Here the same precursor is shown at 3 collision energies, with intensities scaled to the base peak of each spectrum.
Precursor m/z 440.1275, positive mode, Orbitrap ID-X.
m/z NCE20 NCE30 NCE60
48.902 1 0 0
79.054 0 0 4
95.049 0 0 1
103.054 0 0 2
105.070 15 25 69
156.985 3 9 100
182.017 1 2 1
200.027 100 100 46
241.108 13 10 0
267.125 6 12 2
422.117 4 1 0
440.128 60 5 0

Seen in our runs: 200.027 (C9H8ClFNO+) tops the low-energy scan, 156.985 (C7H3ClFO+) tops the high-energy scan.
ADDUCT: [M+H]+
FORMULA: C22H19ClFN5O2
SMILES: Cc1cccc(Cn2cnc3c(cnn3CCNC(=O)c3c(F)cccc3Cl)c2=O)c1
